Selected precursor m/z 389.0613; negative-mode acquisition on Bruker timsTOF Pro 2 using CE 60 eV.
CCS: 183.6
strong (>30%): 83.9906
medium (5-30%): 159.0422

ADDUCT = [M-H]-
NEUTRAL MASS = 390.0684
FORMULA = C16H17F3N2O2S2
PRECURSOR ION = C16H16F3N2O2S2-
SMILES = O=S(=O)(NC1(c2nccs2)CCCC1)c1ccc(CC(F)(F)F)cc1
